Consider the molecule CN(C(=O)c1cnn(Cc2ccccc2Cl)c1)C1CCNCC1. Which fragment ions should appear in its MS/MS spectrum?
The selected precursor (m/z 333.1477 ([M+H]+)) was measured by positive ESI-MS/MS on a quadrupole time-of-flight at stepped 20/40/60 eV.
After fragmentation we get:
strong (>30%): 125.0164 [C7H6Cl+] 219.0330 [C11H8ClN2O+] 250.0753 [C12H13ClN3O+] 333.1489 [C17H22ClN4O+]
medium (5-30%): 84.0822 [C5H10N+]
weak (<5%): 89.0399 [C7H5+]
